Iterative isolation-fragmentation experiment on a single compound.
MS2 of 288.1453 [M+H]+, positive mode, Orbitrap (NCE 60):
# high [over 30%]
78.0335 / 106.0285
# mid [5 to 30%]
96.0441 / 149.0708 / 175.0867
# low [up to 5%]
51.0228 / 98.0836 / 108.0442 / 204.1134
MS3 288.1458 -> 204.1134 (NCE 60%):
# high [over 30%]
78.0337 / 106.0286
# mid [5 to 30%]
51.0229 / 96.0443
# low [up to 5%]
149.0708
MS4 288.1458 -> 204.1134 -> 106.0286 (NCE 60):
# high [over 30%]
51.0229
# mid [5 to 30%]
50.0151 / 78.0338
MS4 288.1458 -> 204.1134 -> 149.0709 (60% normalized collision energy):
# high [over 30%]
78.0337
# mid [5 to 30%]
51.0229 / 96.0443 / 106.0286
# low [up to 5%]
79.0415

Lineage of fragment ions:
C14H18N5O2+ -(C3H4N2O)-> C11H14N3O+ -(C5H10N2)-> C6H4NO+
C14H18N5O2+ -(C3H4N2O)-> C11H14N3O+ -(C3H5N)-> C8H9N2O+
What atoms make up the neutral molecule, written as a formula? C14H17N5O2
In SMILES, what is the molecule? Cc1nc(CN2CCN(C(=O)c3cccnc3)CC2)no1
